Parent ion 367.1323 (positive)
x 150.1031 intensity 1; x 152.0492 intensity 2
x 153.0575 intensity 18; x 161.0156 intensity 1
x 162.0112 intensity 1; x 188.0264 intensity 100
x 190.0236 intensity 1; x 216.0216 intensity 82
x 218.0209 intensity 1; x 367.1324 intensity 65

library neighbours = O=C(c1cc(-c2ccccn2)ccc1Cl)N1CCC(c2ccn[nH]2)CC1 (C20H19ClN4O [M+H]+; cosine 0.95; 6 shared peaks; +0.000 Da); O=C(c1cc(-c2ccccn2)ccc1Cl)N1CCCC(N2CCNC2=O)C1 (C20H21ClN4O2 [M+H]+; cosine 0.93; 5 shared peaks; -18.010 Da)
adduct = [M+H]+
formula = C20H19ClN4O
fragments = 216.0216 C12H7ClNO+, 188.0264 C11H7ClN+, 153.0575 C11H7N+
smiles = O=C(c1cc(-c2ccccn2)ccc1Cl)N1CCCC(c2ccn[nH]2)C1
instrument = Bruker timsTOF Pro 2
collision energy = 20/40/60 eV combined
ccs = 181.7
